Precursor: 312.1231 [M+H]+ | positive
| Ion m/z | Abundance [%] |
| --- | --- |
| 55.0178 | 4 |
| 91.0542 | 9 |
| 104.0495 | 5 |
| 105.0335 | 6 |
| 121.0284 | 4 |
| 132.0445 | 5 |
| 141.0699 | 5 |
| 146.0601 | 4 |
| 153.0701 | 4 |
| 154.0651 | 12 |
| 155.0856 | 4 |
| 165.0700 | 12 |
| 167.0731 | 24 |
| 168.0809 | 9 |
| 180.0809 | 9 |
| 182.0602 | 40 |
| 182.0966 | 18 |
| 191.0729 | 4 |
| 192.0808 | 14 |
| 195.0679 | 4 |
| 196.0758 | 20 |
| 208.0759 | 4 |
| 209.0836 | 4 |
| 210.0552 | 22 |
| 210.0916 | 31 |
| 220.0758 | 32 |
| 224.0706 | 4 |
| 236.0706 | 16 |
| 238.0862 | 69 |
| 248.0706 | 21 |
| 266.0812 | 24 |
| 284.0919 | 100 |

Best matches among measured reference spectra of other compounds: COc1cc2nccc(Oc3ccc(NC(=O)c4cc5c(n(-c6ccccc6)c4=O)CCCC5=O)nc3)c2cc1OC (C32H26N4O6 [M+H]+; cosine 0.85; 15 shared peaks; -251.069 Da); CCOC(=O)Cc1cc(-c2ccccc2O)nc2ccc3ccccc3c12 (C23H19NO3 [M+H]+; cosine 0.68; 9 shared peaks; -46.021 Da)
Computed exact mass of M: 311.1158
Possible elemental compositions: C18H17NO4 (+0.2 ppm), C10H18F5NO4 (+0.7 ppm), C12H23Cl2N3O2 (-2.9 ppm), C12H18N5O3P (+3.5 ppm), C19H13N5 (-4.1 ppm); 20 CHNOPSFCl formulas within 5 ppm
Write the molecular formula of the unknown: C18H17NO4
Characteristic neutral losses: C2H4 (ethylene) to 284.0919
Any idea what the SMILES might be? CCOC(=O)c1cc2c(n(-c3ccccc3)c1=O)CCCC2=O
Instrument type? Orbitrap ID-X
Collision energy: NCE 60%
